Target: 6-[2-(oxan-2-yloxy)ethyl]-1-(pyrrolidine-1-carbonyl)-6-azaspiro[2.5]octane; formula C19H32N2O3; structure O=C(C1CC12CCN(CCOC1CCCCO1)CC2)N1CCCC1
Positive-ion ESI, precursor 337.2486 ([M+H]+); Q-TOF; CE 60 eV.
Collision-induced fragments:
{67.0550, 29.1} {74.0610, 34.2} {79.0550, 31.1} {81.0707, 44.5} {85.0657, 100.0} {88.0766, 35.4} {98.0607, 39.3} {154.1232, 33.4}
Ion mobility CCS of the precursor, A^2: 185.0
